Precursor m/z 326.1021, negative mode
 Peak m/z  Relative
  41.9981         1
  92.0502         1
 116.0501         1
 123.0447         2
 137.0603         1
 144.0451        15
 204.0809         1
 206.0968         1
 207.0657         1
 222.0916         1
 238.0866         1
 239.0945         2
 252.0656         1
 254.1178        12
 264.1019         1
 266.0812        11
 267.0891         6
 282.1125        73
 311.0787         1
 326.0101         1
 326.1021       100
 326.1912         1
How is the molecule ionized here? [M-H]-
Which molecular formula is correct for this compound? C18H17NO5
Peak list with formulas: 282.1125 C17H16NO3-, 254.1178 C16H16NO2-, 144.0451 C9H6NO-
State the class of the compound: Phenylpropanoids and polyketides > Cinnamic acids and derivatives > Cinnamic acid amides
Common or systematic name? tranilast
In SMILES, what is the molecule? COc1ccc(C=CC(=O)Nc2ccccc2C(=O)O)cc1OC
Which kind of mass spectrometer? Orbitrap ID-X
Collision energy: NCE 20%
